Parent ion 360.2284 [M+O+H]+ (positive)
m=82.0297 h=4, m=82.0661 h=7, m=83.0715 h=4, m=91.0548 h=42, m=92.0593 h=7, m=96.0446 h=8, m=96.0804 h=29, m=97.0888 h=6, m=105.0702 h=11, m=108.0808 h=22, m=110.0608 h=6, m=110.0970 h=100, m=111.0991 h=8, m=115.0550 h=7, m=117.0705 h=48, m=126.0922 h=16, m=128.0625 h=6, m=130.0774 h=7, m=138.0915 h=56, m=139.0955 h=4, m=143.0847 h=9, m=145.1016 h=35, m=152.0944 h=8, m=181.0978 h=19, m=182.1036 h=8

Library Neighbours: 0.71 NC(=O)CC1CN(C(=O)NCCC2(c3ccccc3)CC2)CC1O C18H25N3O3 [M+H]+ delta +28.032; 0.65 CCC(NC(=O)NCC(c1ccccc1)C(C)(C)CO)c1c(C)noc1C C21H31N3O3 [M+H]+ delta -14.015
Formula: C20H29N3O2
Fragments: 181.0978 C9H13N2O2+, 145.1016 C11H13+, 138.0915 C8H12NO+, 117.0705 C9H9+, 110.0970 C7H12N+, 108.0808 C7H10N+, 96.0804 C6H10N+, 91.0548 C7H7+
Diagnostic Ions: 91.0548 = benzyl/tropylium
Groups: tertiary amine; urea; benzene ring; morpholine; pyrrolidine
Smiles: O=C(NCC1CN2CCCC2CO1)N1CCC(Cc2ccccc2)C1
Name: 3-benzyl-N-({hexahydro-1H-pyrrolo[2,1-c][1,4]oxazin-3-yl}methyl)pyrrolidine-1-carboxamide
Instrument: Bruker timsTOF Pro 2
Collision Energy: 60 eV
Ccs: 192.3
